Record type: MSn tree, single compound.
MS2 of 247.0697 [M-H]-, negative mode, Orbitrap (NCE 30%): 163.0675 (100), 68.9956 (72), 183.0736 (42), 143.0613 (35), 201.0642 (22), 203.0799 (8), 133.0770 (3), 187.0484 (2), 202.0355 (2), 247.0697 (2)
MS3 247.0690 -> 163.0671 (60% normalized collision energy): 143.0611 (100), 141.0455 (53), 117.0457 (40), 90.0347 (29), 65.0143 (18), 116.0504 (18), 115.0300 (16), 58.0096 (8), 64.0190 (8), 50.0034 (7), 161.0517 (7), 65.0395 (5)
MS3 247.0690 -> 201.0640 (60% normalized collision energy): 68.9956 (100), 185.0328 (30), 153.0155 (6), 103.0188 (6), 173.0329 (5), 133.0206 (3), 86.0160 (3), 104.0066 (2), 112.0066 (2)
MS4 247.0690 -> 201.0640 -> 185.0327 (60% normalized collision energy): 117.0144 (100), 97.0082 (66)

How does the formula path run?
C10H10F3N2O2- -(CH2F2O2)-> C9H8FN2-
C10H10F3N2O2- -(CH2O2)-> C9H8F3N2- -(CH4)-> C8H4F3N2-
formula	C10H11F3N2O2
smiles	O=C(O)Cn1nc(C(F)(F)F)c2c1CCCC2
